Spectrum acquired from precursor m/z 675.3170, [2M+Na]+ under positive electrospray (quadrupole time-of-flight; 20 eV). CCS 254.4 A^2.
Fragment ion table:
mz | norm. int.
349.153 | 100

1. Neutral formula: C19H22N2O3
2. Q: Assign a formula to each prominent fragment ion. 349.153 C19H22N2NaO3+
